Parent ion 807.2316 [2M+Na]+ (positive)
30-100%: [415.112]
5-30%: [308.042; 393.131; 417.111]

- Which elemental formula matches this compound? C19H24N2O3S2
- Which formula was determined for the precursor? C38H48N4NaO6S4+
- Key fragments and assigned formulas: 415.112 C19H24N2NaO3S2+
- Instrument: Bruker timsTOF Pro 2
- Which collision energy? 40 eV
- Collision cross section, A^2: 271.4
